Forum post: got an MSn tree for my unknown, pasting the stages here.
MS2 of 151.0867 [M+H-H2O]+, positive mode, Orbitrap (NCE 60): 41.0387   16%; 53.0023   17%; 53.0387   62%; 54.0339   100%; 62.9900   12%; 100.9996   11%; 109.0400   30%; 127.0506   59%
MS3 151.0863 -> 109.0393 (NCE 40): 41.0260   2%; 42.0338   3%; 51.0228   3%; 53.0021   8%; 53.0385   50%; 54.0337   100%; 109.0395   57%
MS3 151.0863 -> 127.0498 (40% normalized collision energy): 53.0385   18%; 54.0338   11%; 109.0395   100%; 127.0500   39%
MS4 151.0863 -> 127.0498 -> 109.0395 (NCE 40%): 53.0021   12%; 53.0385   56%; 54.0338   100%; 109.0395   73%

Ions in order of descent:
C8H11N2O+ -(C3H6)-> C5H5N2O+
1. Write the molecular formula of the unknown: C8H12N2O2
2. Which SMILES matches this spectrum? Cc1cc(C(=O)O)nn1C(C)C
